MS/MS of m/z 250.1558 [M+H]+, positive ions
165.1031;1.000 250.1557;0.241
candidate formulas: C13H19N3O2 (+3.2 ppm), C11H24NO3P (-3.4 ppm), C12H24ClNO2 (-4.1 ppm); 5 CHNOPSFCl formulas within 10 ppm
formula: C13H19N3O2
rdbe: 6
smiles: C=CCNC(=O)CN1CCC(c2cnco2)CC1
name: 2-[4-(1,3-oxazol-5-yl)piperidin-1-yl]-N-(prop-2-en-1-yl)acetamide
instrument: Bruker timsTOF Pro 2
collision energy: 20 eV
ccs: 162.9
